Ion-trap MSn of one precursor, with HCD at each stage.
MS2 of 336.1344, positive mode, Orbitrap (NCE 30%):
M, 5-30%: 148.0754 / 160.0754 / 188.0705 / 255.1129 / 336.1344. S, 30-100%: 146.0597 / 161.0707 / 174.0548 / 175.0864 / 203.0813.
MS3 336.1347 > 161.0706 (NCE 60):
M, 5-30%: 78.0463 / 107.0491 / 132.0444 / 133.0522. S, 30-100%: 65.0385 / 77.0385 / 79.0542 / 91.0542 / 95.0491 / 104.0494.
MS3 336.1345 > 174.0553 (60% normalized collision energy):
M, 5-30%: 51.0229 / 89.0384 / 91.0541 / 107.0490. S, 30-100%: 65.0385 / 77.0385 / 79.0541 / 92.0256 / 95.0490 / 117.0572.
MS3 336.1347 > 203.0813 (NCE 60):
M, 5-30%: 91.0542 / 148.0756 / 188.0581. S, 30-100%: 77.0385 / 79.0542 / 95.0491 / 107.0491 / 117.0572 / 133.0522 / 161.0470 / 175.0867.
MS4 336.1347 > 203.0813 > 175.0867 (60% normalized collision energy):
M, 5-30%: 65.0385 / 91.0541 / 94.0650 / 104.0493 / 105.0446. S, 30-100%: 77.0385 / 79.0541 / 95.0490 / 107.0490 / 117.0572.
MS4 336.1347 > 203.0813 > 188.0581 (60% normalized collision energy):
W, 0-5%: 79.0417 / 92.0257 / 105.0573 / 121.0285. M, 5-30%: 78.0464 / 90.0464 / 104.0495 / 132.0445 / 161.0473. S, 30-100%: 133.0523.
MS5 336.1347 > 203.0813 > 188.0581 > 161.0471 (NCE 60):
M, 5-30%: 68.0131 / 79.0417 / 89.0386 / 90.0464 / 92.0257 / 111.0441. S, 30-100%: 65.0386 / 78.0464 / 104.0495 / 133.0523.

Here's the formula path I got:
C19H18N3O3+ -(C10H9NO2)-> C9H9N2O+
C19H18N3O3+ -(C9H10N2O)-> C10H8NO2+
C19H18N3O3+ -(C8H7NO)-> C11H11N2O2+ -(CO)-> C10H11N2O+
C19H18N3O3+ -(C8H7NO)-> C11H11N2O2+ -(CH3)-> C10H8N2O2+ -(CHN)-> C9H7NO2+
Question: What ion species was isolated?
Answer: [M+H]+
Question: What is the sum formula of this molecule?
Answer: C19H17N3O3
Question: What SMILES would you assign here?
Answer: COc1ccccc1-c1cc(CNc2nc3cc(C)ccc3o2)on1
